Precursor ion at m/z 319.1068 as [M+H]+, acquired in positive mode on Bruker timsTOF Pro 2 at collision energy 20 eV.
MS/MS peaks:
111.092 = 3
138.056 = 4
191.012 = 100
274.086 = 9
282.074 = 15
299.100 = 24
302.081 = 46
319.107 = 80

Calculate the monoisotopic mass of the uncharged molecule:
318.0991
Precursor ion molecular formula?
C14H15F4N2O2+
What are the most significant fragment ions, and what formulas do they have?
302.081 C14H12F4NO2+; 299.100 C14H14F3N2O2+; 282.074 C14H11F3NO2+; 274.086 C13H12F4NO+; 191.012 C8H3F4O+
Fragment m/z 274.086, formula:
C13H12F4NO+
Composition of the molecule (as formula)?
C14H14F4N2O2
Rings/DBs:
7
Compound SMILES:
CC1CN(C(=O)c2ccc(F)cc2C(F)(F)F)CC1C(N)=O
